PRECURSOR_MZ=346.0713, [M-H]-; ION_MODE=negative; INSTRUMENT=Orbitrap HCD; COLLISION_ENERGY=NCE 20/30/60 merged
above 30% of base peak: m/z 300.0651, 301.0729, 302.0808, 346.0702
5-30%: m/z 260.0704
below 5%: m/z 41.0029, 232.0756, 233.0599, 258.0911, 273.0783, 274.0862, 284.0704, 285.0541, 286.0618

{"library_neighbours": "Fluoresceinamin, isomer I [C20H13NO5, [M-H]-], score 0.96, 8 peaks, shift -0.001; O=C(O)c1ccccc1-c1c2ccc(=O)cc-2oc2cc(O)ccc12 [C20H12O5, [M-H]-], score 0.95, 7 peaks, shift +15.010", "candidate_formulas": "C12H23ClFNO3S2 (-1.8 ppm), C20H13NO5 (-2.3 ppm), C16H9F4N5 (-2.4 ppm); 49 CHNOPSFCl formulas within 5 ppm", "formula": "C20H13NO5", "fragments": "302.0808 C19H12NO3-; 301.0729 C19H11NO3-; 300.0651 C19H10NO3-", "class": "Benzopyrans / 1-benzopyrans", "smiles": "Nc1ccc2c(c1)C(=O)OC21c2ccc(O)cc2Oc2cc(O)ccc21", "name": "5-Aminofluorescein"}
